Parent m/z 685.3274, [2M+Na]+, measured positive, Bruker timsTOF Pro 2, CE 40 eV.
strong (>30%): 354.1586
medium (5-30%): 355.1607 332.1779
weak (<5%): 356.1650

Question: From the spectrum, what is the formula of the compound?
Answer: C21H21N3O
Question: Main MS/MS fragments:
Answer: 354.1586 C21H21N3NaO+
Question: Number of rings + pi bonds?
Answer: 13
